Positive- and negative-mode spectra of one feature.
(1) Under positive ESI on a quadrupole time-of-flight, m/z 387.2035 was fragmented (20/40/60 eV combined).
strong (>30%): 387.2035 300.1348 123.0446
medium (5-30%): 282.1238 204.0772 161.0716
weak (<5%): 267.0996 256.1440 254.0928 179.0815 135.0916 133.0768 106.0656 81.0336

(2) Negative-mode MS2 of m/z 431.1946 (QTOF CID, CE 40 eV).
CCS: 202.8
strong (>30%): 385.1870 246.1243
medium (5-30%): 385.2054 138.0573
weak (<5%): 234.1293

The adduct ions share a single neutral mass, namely 386.1962 from 387.2035 as [M+H]+, 386.1964 from 431.1946 as [M+HCOO]-.
Formula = C20H26N4O4
Fragments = from the [M+H]+ precursor, 300.1348 C16H18N3O3+, 282.1238 C16H16N3O2+, 204.0772 C10H10N3O2+, 161.0716 C9H9N2O+, 123.0446 C7H7O2+
Smiles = Cc1cc(C(=O)NCC2CCn3ncc(C(=O)N4CCOCC4)c3C2)c(C)o1
